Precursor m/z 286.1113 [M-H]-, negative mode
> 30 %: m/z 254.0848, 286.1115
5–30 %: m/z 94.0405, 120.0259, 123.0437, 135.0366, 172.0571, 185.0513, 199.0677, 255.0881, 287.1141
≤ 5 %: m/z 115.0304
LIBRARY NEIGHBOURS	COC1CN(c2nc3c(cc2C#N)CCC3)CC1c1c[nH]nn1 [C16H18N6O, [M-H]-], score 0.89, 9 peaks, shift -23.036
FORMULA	C14H14FN5O
FRAGMENTS	254.0848 C13H9FN5-; 199.0677 C12H8FN2-; 185.0513 C11H6FN2-; 172.0571 C11H7FN-; 135.0366 C7H4FN2-; 123.0437 C5H5N3O-; 120.0259 C7H3FN-; 94.0405 C4H4N3-
NEUTRAL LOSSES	CH4O (methanol) to 254.0848
GROUPS	methoxy, aniline nitrogen, nitrile, benzene ring, pyrrolidine, aryl fluoride
SMILES	COC1CN(c2cccc(F)c2C#N)CC1c1c[nH]nn1
INSTRUMENT	Bruker timsTOF Pro 2
COLLISION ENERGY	20/40/60 eV combined
CCS	169.2
